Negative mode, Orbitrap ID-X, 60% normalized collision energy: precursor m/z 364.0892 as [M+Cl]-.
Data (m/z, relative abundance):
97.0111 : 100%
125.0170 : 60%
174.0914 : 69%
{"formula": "C17H19N3O2S", "precursor_ion": "C17H19ClN3O2S-", "smiles": "Cc1ccc(NC(=O)CCC(=O)NN=Cc2cccs2)cc1C"}
